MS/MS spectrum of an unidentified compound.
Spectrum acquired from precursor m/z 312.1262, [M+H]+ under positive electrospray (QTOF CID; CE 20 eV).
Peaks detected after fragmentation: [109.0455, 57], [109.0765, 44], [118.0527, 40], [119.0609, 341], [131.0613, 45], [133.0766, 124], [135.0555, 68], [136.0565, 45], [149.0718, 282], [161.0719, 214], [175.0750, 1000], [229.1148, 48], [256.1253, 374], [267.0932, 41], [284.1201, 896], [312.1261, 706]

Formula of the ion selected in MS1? C16H15FN5O+. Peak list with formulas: 135.0555 C7H7N2O+; 119.0609 C7H7N2+; 109.0765 C6H9N2+; 109.0455 C7H6F+. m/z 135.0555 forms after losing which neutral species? C9H8FN3. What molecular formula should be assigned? C16H14FN5O. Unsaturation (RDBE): 12. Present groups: amide; benzene ring; pyridine; aryl fluoride. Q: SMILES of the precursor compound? Cc1ncccc1NC(=O)c1cn(Cc2cccc(F)c2)nn1.
